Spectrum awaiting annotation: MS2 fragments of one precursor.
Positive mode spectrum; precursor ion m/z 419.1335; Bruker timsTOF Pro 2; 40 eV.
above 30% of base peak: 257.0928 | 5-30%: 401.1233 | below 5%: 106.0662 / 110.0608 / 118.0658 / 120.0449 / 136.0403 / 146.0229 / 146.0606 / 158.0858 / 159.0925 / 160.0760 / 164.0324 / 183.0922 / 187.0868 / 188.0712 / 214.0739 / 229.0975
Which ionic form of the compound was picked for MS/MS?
[M+H]+
What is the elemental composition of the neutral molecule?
C20H17F3N4O3
Resolved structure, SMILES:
Cc1noc(C)c1CC(=O)Nc1cccc(C(=O)Nc2cc(C(F)(F)F)ccn2)c1
